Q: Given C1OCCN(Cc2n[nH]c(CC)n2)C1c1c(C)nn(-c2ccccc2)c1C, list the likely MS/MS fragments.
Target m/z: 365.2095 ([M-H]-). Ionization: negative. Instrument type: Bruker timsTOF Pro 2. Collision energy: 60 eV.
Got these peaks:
High (>30%) at m/z 95.0492, 109.0650, 119.0616 [C7H7N2-].
Mid (5-30%) at m/z 92.0495 [C6H6N-], 94.0414 [C4H4N3-], 94.0656, 116.0506, 142.0664 [C10H8N-], 157.0537.
Low (<5%) at m/z 150.1043 [C8H12N3-], 151.1002 [C7H11N4-], 171.0908 [C11H11N2-].
